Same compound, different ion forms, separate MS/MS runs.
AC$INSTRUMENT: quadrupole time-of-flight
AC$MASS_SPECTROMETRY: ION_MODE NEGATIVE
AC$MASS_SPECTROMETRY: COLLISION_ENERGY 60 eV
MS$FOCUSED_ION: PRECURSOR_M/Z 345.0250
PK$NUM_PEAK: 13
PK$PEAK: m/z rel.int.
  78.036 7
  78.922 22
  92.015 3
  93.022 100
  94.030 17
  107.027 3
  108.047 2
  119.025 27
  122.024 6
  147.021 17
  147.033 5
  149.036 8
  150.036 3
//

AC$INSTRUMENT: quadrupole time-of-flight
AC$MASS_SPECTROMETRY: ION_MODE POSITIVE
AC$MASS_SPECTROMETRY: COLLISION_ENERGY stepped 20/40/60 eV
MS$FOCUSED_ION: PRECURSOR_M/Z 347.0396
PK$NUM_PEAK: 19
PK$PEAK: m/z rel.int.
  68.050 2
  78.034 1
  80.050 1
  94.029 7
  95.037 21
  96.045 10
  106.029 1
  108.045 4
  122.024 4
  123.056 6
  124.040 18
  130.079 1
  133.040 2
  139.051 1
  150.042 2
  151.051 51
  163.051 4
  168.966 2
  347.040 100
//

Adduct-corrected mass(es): 346.0323 from 345.0250 as [M-H]-; 346.0323 from 347.0396 as [M+H]+.
Give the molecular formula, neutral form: C16H15BrN2O2. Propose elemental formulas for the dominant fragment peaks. from the [M+H]+ precursor, 151.051 C7H7N2O2+; 124.040 C6H6NO2+; 96.045 C5H6NO+; 95.037 C5H5NO+; 94.029 C5H4NO+. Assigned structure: O=C(c1cncc(O)c1)N1CC(Cc2ccc(Br)cc2)C1.
